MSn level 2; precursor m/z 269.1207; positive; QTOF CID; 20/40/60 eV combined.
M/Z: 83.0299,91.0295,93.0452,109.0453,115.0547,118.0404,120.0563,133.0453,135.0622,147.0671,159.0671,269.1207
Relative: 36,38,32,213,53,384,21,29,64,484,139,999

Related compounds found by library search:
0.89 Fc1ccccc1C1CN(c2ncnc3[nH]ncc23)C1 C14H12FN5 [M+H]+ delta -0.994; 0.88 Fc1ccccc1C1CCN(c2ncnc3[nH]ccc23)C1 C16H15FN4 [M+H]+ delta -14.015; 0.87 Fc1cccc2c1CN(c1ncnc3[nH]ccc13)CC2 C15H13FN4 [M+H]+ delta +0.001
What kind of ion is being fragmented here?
[M+H]+
Formulas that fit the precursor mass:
C9H21ClN4OS (+3.6 ppm), C15H13FN4 (+3.7 ppm), C12H17FN4S (-8.8 ppm); 20 CHNOPSFCl formulas within 10 ppm
Which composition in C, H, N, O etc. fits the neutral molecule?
C15H13FN4
Top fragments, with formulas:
147.0671 C7H7N4+, 118.0404 C6H4N3+, 109.0453 C7H6F+
Please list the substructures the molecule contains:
benzene ring, pyrimidine, aryl fluoride
SMILES:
c12ncnc(N3CC(c4ccccc4F)C3)c1cc[nH]2
